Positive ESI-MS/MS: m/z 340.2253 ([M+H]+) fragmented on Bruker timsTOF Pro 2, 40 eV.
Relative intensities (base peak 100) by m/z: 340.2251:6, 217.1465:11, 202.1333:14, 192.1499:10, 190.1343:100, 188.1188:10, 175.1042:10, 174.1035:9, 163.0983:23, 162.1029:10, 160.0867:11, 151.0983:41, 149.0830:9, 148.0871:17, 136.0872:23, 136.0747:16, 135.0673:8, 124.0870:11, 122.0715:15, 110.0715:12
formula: C18H25N7
smiles: C1C(c2nc(C3CC3)n[nH]2)C(C2CC2)CN1c1nccnc1NCC
